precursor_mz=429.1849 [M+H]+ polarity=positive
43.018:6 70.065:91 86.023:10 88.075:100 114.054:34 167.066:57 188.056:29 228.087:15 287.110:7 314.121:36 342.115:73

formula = C21H22F2N6O2
precursor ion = C21H23F2N6O2+
fragments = 167.066 C10H9F2+, 88.075 C4H10NO+, 70.065 C4H8N+
diagnostic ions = 70.065 = pyrrolinium (proline/pyrrolidine immonium)
smiles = O=C(Nc1cnn2ccc(N3CCCC3c3cc(F)ccc3F)nc12)N1CCC(O)C1
name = Larotrectinib
instrument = Orbitrap ID-X
collision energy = NCE 45%
